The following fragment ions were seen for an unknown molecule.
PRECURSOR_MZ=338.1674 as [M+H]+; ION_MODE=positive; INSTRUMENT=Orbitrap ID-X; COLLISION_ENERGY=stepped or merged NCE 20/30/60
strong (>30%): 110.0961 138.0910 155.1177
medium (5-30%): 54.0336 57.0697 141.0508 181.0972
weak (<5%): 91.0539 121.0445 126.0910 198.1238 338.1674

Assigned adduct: [M+H]+. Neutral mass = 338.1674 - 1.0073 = 337.1601 Da.
Accurate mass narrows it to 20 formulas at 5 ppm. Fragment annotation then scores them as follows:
C17H21F2N3O2 -0.2 ppm, 100%
C12H19N9O3 -2.9 ppm, 99%
C14H22F3N3O3 -3.6 ppm, 99%
C10H18F3N9O +4.4 ppm, 95%
Evidence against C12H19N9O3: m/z 121.0445 is matched only by C8H6F+ from C17H21F2N3O2.
The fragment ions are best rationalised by C17H21F2N3O2 (delta -0.2 ppm, RDBE 8).
What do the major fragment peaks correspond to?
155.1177 C8H15N2O+, loss of C9H7F2NO
138.0910 C8H12NO+, loss of C9H10F2N2O
110.0961 C7H12N+, loss of C10H10F2N2O2
57.0697 C4H9+, loss of C13H13F2N3O2; butyl cation
54.0336 C3H4N+, loss of C14H18F2N2O2
Match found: C17H21F2N3O2 / CC(NC(=O)NCc1nc(C(C)(C)C)co1)c1cccc(F)c1F
